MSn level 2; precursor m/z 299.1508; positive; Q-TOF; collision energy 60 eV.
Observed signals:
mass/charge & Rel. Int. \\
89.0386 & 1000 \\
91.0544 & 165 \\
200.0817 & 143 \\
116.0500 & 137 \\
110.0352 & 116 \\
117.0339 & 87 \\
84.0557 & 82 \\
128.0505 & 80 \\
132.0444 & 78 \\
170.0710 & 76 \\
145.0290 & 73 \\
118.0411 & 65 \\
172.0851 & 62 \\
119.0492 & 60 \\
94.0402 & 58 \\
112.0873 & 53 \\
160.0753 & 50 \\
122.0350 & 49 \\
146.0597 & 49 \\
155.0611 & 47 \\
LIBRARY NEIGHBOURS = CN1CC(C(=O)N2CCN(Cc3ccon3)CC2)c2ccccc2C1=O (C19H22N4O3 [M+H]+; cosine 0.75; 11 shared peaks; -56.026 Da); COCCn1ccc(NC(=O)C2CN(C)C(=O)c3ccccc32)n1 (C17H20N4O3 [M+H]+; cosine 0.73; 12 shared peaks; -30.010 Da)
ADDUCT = [M+H]+
CANDIDATE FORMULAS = C8H20ClFN8O (+0.9 ppm), C16H18N4O2 (+1.8 ppm), C12H26O6S (-5.0 ppm); 28 CHNOPSFCl formulas within 10 ppm
FORMULA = C16H18N4O2
SMILES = CCn1nccc1NC(=O)C1CN(C)C(=O)c2ccccc21
